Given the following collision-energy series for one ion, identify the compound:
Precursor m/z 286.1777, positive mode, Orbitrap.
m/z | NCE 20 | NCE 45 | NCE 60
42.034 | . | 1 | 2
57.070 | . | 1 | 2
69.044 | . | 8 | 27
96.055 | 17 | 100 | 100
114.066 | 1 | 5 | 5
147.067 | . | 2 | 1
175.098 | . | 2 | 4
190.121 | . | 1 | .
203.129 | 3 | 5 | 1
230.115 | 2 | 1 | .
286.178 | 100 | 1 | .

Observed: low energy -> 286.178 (C14H20N7+) base peak; high energy -> 96.055 (C4H6N3+) base peak.
{"adduct": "[M+H]+", "fragments": "96.055 C4H6N3+", "formula": "C14H19N7", "smiles": "Cn1ncc(CNc2nccn3nc(C(C)(C)C)cc23)n1"}
